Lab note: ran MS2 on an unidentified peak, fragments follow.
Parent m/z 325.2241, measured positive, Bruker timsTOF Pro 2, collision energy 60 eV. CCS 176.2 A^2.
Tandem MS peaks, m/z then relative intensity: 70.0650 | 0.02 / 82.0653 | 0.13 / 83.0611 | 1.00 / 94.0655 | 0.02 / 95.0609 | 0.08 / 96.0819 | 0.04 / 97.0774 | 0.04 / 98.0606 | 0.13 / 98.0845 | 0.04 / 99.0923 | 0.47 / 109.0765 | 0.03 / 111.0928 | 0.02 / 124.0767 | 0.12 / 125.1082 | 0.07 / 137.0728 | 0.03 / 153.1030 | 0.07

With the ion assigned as [M+H]+, the free molecule has mass 325.2241 - 1.0073 = 324.2168.
16 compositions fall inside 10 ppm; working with C16H28N4O3 (+2.1 ppm; RDBE 5).
Reading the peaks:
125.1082 C7H13N2+, loss of C9H16N2O3
124.0767 C7H10NO+, loss of C9H19N3O2
99.0923 C5H11N2+, loss of C11H18N2O3
98.0606 C5H8NO+, loss of C11H21N3O2
95.0609 C5H7N2+, loss of C11H22N2O3
83.0611 C4H7N2+, loss of C12H22N2O3
82.0653 C5H8N+, loss of C11H21N3O3
Observed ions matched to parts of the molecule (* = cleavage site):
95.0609 *Cn1cc(C)cn1
83.0611 *n1cc(C)cn1
ID: COCC(COC)N1CCN(C(=O)CCn2cc(C)cn2)CC1  FORMULA: C16H28N4O3
